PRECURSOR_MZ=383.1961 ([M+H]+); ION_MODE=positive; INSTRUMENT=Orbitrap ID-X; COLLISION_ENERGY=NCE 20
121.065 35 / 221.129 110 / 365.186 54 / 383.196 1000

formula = C22H26N2O4
fragments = 365.186 C22H25N2O3+, 221.129 C12H17N2O2+, 121.065 C8H9O+
neutral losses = H2O (water) to 365.186
diagnostic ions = 121.065 = methoxybenzyl
groups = amide; lactam; methoxy; benzene ring
smiles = COc1ccc(CCC(=O)Nc2ccc(OC)c(N3CCCCC3=O)c2)cc1
